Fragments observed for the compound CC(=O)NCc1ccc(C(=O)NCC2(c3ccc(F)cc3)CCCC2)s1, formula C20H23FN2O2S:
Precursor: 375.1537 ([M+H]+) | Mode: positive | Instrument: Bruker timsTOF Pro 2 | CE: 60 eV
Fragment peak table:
163.092 [35]
140.017 [82]
135.061 [29]
128.017 [38]
126.038 [86]
123.998 [38]
112.022 [138]
110.991 [95]
109.045 [1000]
97.011 [189]
96.004 [45]
85.011 [29]
83.029 [71]
78.034 [25]
Collision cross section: 189.2
